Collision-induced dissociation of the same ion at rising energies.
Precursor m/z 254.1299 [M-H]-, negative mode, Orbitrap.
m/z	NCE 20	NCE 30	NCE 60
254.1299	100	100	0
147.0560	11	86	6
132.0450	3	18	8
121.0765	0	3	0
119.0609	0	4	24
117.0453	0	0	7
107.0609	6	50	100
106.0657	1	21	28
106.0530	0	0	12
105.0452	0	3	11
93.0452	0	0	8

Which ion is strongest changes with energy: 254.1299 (C15H16N3O-) at the low end, 107.0609 (C6H7N2-) at the high end.
{"formula": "C15H17N3O", "smiles": "c1ccc(C)c(NC(=O)Cn2ccnc2C2CC2)c1"}
